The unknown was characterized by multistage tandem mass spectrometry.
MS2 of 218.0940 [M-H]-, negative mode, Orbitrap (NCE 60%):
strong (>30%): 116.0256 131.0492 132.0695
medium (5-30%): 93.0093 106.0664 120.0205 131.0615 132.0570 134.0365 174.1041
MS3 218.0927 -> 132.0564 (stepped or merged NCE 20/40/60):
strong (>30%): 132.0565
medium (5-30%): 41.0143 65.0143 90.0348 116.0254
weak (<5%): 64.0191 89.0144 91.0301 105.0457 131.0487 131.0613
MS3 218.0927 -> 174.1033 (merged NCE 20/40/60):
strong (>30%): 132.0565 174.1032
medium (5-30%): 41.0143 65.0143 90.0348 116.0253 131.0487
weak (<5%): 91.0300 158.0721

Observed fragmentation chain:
C11H12N3O2- -(C4H6O2)-> C7H6N3-
C11H12N3O2- -(CO2)-> C10H12N3-
1. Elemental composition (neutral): C11H13N3O2
2. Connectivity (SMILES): Cc1cc(C(=O)O)c2cnn(C(C)C)c2n1
3. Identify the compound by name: 1-Isopropyl-6-methyl-1H-pyrazolo[3,4-b]pyridine-4-carboxylic acid
